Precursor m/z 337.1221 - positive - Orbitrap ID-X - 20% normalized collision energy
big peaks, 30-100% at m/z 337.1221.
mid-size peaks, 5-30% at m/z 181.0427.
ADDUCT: [M+H]+
FORMULA: C17H16N6S
SMILES: CC(C)(C)c1ccc(-c2nnc3sc(-c4cnccn4)nn23)cc1
